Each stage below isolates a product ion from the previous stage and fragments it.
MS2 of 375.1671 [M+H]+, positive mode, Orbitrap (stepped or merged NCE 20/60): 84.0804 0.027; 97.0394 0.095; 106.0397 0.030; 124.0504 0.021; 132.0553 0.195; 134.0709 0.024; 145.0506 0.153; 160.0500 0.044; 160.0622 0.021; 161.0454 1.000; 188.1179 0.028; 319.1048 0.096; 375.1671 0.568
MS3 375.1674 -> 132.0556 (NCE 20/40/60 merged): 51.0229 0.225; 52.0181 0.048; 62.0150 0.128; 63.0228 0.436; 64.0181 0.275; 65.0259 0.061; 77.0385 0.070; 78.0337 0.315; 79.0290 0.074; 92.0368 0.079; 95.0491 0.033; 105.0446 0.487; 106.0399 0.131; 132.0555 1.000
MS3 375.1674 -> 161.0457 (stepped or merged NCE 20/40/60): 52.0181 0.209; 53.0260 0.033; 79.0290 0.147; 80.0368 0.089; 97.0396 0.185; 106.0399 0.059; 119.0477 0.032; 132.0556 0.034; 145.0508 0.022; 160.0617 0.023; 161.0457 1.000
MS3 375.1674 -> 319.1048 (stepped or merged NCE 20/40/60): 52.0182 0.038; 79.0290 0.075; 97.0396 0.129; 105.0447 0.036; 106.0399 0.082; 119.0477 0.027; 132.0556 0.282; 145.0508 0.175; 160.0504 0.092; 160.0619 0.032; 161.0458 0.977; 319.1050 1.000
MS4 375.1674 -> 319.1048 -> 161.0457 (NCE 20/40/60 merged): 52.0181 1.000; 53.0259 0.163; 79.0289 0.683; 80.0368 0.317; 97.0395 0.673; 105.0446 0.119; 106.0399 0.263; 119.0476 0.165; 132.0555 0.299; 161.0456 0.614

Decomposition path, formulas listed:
C19H19N8O+ -(C12H13N5O)-> C7H6N3+
C19H19N8O+ -(C4H8)-> C15H11N8O+
formula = C19H18N8O
smiles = CCC(C)n1ncc2c(-c3nc(-c4cnc5cnccn45)no3)cc(C)nc21
